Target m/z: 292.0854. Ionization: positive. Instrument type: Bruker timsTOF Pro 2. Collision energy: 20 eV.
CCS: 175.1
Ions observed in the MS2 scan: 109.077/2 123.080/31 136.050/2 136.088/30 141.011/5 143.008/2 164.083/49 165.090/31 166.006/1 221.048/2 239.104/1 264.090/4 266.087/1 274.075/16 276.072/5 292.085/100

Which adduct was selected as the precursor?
[M+H]+
Possible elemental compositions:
C14H14ClN3O2 (+2.3 ppm), C9H15Cl2N7 (+5.2 ppm), C7H10F5N5O2 (+9.1 ppm), C11H14FNO7 (+9.3 ppm); 45 CHNOPSFCl formulas within 10 ppm
What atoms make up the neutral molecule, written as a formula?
C14H14ClN3O2
Q: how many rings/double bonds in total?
9
Translate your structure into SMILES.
O=C(COc1ccc(Cl)cc1)Nc1cc(C2CC2)n[nH]1
